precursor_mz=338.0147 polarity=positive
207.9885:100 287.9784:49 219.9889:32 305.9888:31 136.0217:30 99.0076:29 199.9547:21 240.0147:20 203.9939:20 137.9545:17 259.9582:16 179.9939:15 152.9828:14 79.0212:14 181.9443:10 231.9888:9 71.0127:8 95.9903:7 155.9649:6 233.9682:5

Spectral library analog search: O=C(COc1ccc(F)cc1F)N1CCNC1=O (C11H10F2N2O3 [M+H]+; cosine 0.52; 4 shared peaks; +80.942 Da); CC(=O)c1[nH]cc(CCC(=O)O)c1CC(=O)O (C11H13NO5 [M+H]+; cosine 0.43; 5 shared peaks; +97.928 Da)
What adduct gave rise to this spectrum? [M+H]+
Assigned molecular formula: C14H11NO5S2
What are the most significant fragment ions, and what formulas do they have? 305.9888 C13H8NO4S2+, 287.9784 C13H6NO3S2+, 240.0147 C10H10NO2S2+, 219.9889 C10H6NOS2+, 207.9885 C9H6NOS2+, 203.9939 C10H6NS2+, 179.9939 C8H6NS2+, 99.0076 C4H3O3+
Neutral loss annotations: CH4O (methanol) to 305.9888
Chemical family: Organoheterocyclic compounds / Bi- and oligothiophenes
What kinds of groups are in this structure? carboxylic acid, ester, amide, methoxy, thiophene
Write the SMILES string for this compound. COC(=O)c1sc(-c2cccs2)cc1NC(=O)C=CC(=O)O
Which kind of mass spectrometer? Orbitrap ID-X
Energy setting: stepped or merged NCE 15/20/60
